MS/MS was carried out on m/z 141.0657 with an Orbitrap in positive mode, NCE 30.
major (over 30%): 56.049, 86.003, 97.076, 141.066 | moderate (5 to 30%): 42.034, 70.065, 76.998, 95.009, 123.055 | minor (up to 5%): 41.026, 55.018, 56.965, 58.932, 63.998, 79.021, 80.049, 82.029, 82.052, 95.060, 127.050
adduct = [M+H]+
neutral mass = 140.0586
formula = C6H8N2O2
precursor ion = C6H9N2O2+
smiles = Cc1cc(C(=O)O)n(C)n1
name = 1,3-Dimethyl-1H-pyrazole-5-carboxylic acid
